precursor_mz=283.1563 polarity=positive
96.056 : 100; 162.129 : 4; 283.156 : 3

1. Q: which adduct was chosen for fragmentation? [M+H]+
2. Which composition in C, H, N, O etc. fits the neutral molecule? C16H18N4O
3. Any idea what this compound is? 3-(2,2-dimethyl-1-phenylcyclopropyl)-1-(pyridazin-4-yl)urea
4. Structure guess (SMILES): CC1(C)CC1(NC(=O)Nc1ccnnc1)c1ccccc1
5. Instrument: Bruker timsTOF Pro 2
6. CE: stepped 20/40/60 eV
